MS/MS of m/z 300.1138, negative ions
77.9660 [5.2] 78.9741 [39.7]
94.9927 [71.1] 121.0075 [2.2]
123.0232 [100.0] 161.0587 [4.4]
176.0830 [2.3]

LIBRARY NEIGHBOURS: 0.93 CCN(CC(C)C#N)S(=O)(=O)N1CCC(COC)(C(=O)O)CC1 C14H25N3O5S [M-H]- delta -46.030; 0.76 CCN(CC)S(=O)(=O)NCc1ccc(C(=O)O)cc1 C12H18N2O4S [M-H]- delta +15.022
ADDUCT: [M-H]-
FORMULA: C11H19N5O3S
SMILES: CCNS(=O)(=O)NC1CC(=O)N(C)C1c1ccnn1C
INSTRUMENT: Bruker timsTOF Pro 2
COLLISION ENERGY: 40 eV
CCS: 166.1
